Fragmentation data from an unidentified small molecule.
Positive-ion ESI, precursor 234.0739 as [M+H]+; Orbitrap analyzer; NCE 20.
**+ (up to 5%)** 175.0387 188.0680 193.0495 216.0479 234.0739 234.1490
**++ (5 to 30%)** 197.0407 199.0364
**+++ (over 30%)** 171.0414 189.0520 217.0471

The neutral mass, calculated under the [M+H]+ assumption, is 234.0739 - 1.0073 = 233.0666 Da.
Taking C10H10F3NO2 from the 7 candidates at 5 ppm (+1.1 ppm error, RDBE 5).
Working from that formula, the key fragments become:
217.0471 C10H8F3O2+, loss of ammonia (H3N)
199.0364 C10H6F3O+, loss of H5NO
197.0407 C10H7F2O2+, loss of FH4N
189.0520 C9H8F3O+, loss of CH3NO
171.0414 C9H6F3+, loss of CH5NO2
Substructure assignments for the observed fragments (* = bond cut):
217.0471 *C(C)(C(=O)O)c1cccc(C(F)(F)F)c1
199.0364 *C(=O)C(*)(C)c1cccc(C(F)(F)F)c1
171.0414 *C(*)(C)c1cccc(C(F)(F)F)c1
The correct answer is 2-amino-2-[3-(trifluoromethyl)phenyl]propanoic acid, C10H10F3NO2, SMILES CC(N)(C(=O)O)c1cccc(C(F)(F)F)c1.
